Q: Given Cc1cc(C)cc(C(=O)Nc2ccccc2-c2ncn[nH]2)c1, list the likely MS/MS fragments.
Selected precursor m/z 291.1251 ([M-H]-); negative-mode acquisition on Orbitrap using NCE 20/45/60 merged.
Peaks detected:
115.0298(3)
117.0454(8)
142.0407(15)
157.0403(3)
185.0466(16)
245.0955(3)
246.1033(6)
272.1063(2)
273.1144(19)
291.1253(100)
